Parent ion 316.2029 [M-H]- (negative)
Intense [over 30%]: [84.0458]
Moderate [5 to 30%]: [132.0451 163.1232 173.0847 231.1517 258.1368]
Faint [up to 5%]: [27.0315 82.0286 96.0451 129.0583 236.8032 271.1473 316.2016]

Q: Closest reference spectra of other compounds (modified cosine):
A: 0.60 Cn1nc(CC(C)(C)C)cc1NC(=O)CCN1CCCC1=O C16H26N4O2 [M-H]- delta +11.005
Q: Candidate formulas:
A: C18H27N3O2 (-0.5 ppm), C8H25F2N9O2 (+0.8 ppm), C15H28FN3O3 (-4.1 ppm), C16H32NO3P (-5.7 ppm), C17H32ClNO2 (-6.2 ppm); 11 CHNOPSFCl formulas within 10 ppm
Q: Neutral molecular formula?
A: C18H27N3O2
Q: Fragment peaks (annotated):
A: 258.1368 C15H18N2O2-; 231.1517 C14H19N2O-; 173.0847 C11H11NO-; 132.0451 C8H6NO-; 84.0458 C4H6NO-
Q: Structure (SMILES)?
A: CC(CC(=O)Nc1ccc(CCN(C)C)cc1)N1CCCC1=O
Q: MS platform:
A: Bruker timsTOF Pro 2
Q: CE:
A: 40 eV
Q: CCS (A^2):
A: 202.8
